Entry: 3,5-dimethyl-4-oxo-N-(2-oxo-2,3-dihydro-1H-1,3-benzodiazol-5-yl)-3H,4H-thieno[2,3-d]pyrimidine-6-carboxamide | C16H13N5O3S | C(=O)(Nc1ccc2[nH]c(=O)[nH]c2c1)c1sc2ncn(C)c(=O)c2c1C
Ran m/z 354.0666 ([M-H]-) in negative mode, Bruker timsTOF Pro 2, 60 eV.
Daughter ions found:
(179.029, 29%) [C8H7N2OS-]
(174.031, 79%) [C8H4N3O2-]
(119.062, 100%)
(119.027, 8%)
(108.999, 12%)
(94.997, 45%)
(91.031, 8%)
(70.996, 22%)
Ion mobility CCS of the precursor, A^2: 186.5
